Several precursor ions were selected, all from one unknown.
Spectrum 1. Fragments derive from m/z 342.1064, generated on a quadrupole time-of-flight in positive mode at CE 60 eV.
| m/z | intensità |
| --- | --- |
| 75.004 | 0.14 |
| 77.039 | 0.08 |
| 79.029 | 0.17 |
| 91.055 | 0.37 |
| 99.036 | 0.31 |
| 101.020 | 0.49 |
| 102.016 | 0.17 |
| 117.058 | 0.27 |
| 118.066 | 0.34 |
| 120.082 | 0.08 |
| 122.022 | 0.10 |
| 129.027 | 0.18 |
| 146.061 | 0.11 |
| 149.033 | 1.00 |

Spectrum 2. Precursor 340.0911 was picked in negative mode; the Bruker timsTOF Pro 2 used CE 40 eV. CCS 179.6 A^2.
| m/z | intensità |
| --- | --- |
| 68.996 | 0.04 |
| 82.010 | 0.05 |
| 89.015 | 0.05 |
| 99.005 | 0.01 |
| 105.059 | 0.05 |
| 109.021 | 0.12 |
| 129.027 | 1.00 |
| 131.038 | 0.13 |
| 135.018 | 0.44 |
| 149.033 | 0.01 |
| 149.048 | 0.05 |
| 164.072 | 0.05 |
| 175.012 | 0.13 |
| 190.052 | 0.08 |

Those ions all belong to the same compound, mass 341.0991 from 342.1064 as [M+H]+, 341.0984 from 340.0911 as [M-H]-.
{"formula": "C15H14F3N3O3", "fragments": "from the [M-H]- precursor, 190.052 C10H8NO3-, 175.012 C6H2F3N2O-, 135.018 C4H2F3N2-, 129.027 C5H3F2N2-, 109.021 C5H2FN2-", "smiles": "COC(=O)c1ccc(C)c(NC(=O)Cn2ccc(C(F)(F)F)n2)c1"}
